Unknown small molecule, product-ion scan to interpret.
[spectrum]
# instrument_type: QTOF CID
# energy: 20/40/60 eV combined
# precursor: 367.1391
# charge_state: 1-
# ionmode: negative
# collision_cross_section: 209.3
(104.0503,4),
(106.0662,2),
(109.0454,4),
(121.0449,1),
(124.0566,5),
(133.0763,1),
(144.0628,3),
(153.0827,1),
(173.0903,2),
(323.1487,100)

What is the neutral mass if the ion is [M-H]-? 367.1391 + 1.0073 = 368.1464 Da.
Elemental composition C17H19F3N4O2 (+1.0 ppm, RDBE 9), picked from 86 formulas within 10 ppm.
Given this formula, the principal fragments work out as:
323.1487 C16H18F3N4-, loss of carbon dioxide (CO2)
109.0454 C7H6F-, loss of C10H12F2N4O2
For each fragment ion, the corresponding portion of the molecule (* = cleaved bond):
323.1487 *c1nnn(C2CCN(CCc3cccc(F)c3)CC2)c1C(F)F
109.0454 *Cc1cccc(F)c1
These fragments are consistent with 5-(difluoromethyl)-1-{1-[2-(3-fluorophenyl)ethyl]piperidin-4-yl}-1H-1,2,3-triazole-4-carboxylic acid, C17H19F3N4O2 (O=C(O)c1nnn(C2CCN(CCc3cccc(F)c3)CC2)c1C(F)F).
